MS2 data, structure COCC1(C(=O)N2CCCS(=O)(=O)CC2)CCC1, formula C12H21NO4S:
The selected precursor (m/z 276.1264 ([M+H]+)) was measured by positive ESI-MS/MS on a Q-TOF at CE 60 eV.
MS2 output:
{"mass": [67.055, 69.071, 71.051, 99.080, 104.016, 121.032], "rel": [100, 8, 9, 36, 14, 5]}
CCS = 157.1
